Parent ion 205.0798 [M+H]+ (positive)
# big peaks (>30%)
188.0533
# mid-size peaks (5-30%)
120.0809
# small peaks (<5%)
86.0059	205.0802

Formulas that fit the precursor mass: C5H11F3N2O3 (+1.7 ppm), C11H12N2S (+2.0 ppm), C8H13FN2OS (-3.6 ppm), C10H14ClFO (+3.9 ppm), C9H14FO2P (+4.8 ppm). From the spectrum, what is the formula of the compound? C11H12N2S. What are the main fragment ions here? 188.0533 C11H10NS+; 120.0809 C8H10N+; 86.0059 C3H4NS+. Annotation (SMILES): c1ccc(CC(N)c2nccs2)cc1. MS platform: Orbitrap ID-X. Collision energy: NCE 15%.
